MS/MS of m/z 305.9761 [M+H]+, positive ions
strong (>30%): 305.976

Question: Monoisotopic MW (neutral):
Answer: 304.9688
Question: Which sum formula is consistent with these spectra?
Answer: C13H8BrNO3
Question: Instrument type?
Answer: Orbitrap ID-X
Question: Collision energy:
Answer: NCE 20%
